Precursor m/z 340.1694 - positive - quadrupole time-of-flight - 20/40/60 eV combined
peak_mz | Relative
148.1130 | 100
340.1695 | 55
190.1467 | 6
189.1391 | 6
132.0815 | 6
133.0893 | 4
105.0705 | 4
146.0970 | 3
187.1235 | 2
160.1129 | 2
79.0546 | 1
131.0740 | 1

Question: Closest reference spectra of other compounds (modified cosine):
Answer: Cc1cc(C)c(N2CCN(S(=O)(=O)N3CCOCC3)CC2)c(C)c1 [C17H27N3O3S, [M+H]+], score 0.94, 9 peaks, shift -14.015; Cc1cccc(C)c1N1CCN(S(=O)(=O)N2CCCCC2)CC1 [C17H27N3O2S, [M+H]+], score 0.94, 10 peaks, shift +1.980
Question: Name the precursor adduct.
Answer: [M+H]+
Question: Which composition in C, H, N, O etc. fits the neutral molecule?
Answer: C16H25N3O3S
Question: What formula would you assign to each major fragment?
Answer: 190.1467 C12H18N2+, 189.1391 C12H17N2+, 148.1130 C10H14N+, 133.0893 C9H11N+, 132.0815 C9H10N+, 105.0705 C8H9+
Question: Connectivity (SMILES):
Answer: c1ccc(C)c(N2CCN(S(=O)(=O)N3CCOCC3)CC2)c1C
